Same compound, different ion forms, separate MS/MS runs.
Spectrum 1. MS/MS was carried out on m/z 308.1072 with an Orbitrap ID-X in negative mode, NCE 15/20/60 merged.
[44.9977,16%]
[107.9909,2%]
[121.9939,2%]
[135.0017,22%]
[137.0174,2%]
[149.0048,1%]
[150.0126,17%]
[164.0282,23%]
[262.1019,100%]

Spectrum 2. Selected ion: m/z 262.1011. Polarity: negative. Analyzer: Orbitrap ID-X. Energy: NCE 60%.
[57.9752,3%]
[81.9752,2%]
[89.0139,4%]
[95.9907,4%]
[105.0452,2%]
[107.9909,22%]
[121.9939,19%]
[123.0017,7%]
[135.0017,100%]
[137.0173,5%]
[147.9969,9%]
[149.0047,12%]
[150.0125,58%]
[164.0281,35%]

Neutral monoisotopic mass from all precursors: 263.1090 from 308.1072 as [M+HCOO]-, 263.1084 from 262.1011 as [M-H]-.
Question: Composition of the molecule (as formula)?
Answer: C13H17N3OS
Question: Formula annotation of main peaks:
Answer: from the [M+HCOO]- precursor, 262.1019 C13H16N3OS-, 164.0282 C7H6N3S-, 150.0126 C6H4N3S-, 135.0017 C6H3N2S-
Question: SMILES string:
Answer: n1cnc2sccc2c1NCC1(O)CCCCC1
